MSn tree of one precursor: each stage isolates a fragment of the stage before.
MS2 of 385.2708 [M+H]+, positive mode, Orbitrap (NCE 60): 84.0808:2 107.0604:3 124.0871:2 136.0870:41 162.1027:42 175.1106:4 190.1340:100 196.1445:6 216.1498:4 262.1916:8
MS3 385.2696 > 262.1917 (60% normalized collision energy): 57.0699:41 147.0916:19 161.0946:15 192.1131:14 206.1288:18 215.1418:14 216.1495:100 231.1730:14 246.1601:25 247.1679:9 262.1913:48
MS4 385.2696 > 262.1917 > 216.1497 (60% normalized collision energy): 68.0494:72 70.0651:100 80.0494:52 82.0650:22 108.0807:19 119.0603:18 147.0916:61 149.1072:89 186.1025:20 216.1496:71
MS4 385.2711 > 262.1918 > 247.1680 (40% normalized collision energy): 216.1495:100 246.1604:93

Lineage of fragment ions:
C21H33N6O+ -(C6H9N3)-> C15H24N3O+ -(C2H6O)-> C13H18N3+
C21H33N6O+ -(C6H9N3)-> C15H24N3O+ -(CH3)-> C14H21N3O+
Formula	C21H32N6O
Smiles	CCc1cc(N2CCCC(Nc3cc(COC)nc(C(C)(C)C)n3)C2)ncn1
